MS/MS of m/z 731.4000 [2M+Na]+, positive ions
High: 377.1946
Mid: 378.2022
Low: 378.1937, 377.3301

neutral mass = 354.2056
formula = C20H26N4O2
instrument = Bruker timsTOF Pro 2
collision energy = 20 eV
ccs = 271.8
